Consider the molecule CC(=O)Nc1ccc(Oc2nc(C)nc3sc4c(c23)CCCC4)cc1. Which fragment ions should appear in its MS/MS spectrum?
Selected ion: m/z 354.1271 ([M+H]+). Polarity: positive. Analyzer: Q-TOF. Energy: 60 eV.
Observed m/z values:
65.0387 38 C5H5+
77.0386 6 C6H5+
79.0543 10 C6H7+
92.0496 38 C6H6N+
93.0335 52 C6H5O+
106.0653 15 C7H8N+
133.0764 31
134.0605 94 C8H8NO+
175.0872 100
180.0486 8
189.0483 7 C10H9N2S+
203.0648 6 C11H11N2S+
CCS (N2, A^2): 191.8
